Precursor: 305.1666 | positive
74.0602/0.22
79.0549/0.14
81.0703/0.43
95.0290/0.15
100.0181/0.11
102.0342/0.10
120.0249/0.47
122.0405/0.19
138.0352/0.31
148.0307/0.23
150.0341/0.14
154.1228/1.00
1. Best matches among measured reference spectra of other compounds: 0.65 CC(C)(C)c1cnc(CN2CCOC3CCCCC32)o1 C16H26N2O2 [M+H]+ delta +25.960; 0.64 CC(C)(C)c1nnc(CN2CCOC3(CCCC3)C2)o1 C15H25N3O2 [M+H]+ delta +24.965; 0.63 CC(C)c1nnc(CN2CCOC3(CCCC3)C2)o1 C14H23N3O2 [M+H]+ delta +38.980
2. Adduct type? [M+H]+
3. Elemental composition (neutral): C17H21FN2O2
4. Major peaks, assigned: 154.1228 C9H16NO+; 138.0352 C7H5FNO+; 120.0249 C7H3FN+; 81.0703 C6H9+; 74.0602 C3H8NO+
5. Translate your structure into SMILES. CN(CC1CCCCC1)C(=O)COc1ccc(C#N)c(F)c1
6. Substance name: 2-(4-cyano-3-fluorophenoxy)-N-(cyclohexylmethyl)-N-methylacetamide
7. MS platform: Bruker timsTOF Pro 2
8. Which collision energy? 60 eV
9. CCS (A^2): 181.9
